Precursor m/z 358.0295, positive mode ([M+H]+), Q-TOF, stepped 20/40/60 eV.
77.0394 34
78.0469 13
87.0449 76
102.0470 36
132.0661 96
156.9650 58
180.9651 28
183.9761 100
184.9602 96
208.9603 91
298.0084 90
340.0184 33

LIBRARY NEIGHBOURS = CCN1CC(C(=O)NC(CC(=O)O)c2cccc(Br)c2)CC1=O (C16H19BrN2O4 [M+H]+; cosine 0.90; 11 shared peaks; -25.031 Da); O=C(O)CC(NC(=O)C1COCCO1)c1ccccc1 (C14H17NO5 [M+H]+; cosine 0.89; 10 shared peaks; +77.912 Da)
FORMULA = C14H16BrNO5
FRAGMENTS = 298.0084 C12H13BrNO3+; 208.9603 C9H6BrO+; 183.9761 C7H7BrN+; 156.9650 C6H6Br+; 132.0661 C5H10NO3+; 102.0470 C8H6+; 87.0449 C4H7O2+; 77.0394 C6H5+
DIAGNOSTIC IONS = 77.0394 = phenyl
SMILES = O=C(O)CC(NC(=O)C1COCCO1)c1cccc(Br)c1
